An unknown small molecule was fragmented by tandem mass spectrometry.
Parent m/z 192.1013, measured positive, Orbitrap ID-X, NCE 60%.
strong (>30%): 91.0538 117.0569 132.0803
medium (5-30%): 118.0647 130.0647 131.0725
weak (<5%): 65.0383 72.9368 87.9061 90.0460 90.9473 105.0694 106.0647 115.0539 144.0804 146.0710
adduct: [M+H]+
neutral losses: C2H4O2 (acetic acid) to 132.0803; C3H6O2 (C3H6O2 (methyl acetate or propionic acid)) to 118.0647
formula: C11H13NO2
smiles: CN1CC(CC(=O)O)c2ccccc21
